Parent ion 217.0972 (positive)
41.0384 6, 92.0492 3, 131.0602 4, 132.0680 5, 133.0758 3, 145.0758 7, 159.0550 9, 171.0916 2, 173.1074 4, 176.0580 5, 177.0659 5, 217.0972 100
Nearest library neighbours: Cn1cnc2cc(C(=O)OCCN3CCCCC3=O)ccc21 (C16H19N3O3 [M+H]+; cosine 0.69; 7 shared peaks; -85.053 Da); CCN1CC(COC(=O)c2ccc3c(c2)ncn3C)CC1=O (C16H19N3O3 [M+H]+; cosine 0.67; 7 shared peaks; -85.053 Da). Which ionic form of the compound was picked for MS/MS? [M+H]+. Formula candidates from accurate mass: C12H12N2O2 (+0.2 ppm), C9H16ClF3 (+3.1 ppm), C7H15F3N2S (-4.1 ppm), C7H13ClN6 (+4.2 ppm). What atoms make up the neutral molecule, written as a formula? C12H12N2O2. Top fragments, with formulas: 177.0659 C9H9N2O2+, 176.0580 C9H8N2O2+, 173.1074 C11H13N2+, 159.0550 C9H7N2O+, 145.0758 C9H9N2+, 132.0680 C8H8N2+, 131.0602 C8H7N2+, 41.0384 C3H5+. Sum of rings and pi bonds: 8. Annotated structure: Cc1nc2cc(C(=O)O)ccc2n1C1CC1. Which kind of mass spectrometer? Orbitrap ID-X. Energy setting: stepped or merged NCE 20/45/60.
